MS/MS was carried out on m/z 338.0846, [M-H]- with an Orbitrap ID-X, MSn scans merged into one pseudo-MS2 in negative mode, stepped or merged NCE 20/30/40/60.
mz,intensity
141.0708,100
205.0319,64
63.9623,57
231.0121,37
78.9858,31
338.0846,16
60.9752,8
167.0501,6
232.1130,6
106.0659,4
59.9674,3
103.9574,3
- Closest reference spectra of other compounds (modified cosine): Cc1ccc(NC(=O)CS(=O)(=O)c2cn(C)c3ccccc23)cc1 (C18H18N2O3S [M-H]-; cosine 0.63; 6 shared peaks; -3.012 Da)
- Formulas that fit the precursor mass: C8H17ClF3N5O4 (-0.7 ppm), C8H19F2N3O7S (+2.1 ppm), C11H18F5NO3S (-2.6 ppm), C11H16ClF2N5O3 (+2.7 ppm), C19H17NO3S (-3.1 ppm); 39 CHNOPSFCl formulas within 5 ppm
- Formula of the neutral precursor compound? C19H17NO3S
- Write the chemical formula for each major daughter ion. 231.0121 C12H7O3S-; 205.0319 C11H9O2S-; 106.0659 C7H8N-; 103.9574 C2O3S-; 78.9858 CH3O2S-; 63.9623 O2S-; 60.9752 CHOS-; 59.9674 COS-
- Compound: N-(3-methylphenyl)-2-(2-naphthylsulfonyl)acetamide
- Structure, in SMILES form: Cc1cccc(NC(=O)CS(=O)(=O)c2ccc3ccccc3c2)c1
